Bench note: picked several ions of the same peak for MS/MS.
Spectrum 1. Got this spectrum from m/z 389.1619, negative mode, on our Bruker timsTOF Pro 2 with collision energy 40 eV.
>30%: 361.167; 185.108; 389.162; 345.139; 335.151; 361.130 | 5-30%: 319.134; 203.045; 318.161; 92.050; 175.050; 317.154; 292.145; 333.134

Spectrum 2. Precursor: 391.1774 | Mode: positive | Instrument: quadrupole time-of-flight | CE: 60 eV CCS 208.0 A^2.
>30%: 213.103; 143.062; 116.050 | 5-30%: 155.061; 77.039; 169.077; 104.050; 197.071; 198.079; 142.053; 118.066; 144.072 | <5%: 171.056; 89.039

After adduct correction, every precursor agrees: 390.1692 from 389.1619 as [M-H]-; 390.1701 from 391.1774 as [M+H]+.
1. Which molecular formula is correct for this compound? C22H22N4O3
2. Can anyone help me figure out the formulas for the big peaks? from the [M-H]- precursor, 361.167 C21H21N4O2-, 361.130 C20H17N4O3-, 345.139 C20H17N4O2-, 335.151 C19H19N4O2-, 185.108 C12H13N2-
3. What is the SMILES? CC1Oc2ccc(NC(=O)c3cc(C(C)C)n(-c4ccccc4)n3)cc2NC1=O
